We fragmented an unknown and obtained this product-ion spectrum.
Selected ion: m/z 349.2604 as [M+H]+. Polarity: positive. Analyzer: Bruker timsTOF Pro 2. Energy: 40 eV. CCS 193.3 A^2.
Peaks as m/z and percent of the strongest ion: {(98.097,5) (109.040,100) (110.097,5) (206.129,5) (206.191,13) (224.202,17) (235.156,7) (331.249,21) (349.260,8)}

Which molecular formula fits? C19H32N4O2. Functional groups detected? amide, alcohol, tertiary amine, piperidine, pyrazole. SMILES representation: Cn1cc(C(=O)NCC2CCN(CC(O)CC3CCCC3)CC2)cn1. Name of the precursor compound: N-{[1-(3-cyclopentyl-2-hydroxypropyl)piperidin-4-yl]methyl}-1-methyl-1H-pyrazole-4-carboxamide.
